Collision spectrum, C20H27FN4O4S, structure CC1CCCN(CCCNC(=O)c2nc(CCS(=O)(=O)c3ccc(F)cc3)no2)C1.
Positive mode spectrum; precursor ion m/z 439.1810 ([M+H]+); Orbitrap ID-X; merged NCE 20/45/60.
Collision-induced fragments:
183.149 | 100
439.182 | 37
148.042 | 11
112.112 | 10
70.065 | 9
113.071 | 7
158.991 | 7
55.054 | 4
140.143 | 4
138.127 | 3
340.077 | 2
56.013 | 2
